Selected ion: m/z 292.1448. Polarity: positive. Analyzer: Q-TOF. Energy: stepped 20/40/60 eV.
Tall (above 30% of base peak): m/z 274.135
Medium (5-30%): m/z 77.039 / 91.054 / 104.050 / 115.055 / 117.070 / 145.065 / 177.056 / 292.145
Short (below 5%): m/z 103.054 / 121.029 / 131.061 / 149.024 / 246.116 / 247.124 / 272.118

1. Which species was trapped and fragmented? [M+H]+
2. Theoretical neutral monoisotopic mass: 291.1372
3. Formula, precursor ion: C18H18N3O+
4. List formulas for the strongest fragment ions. 274.135 C18H16N3+; 145.065 C10H9O+; 104.050 C7H6N+
5. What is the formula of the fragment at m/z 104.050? C7H6N+
6. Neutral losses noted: H2O (water) to 274.135
7. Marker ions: 91.054 = benzyl/tropylium, 77.039 = phenyl
8. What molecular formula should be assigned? C18H17N3O
9. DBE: 12
10. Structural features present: amide, benzene ring, pyrazole
11. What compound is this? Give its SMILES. Cc1ccc(NC(=O)c2ccc3c(c2)CCC3)c2[nH]ncc12
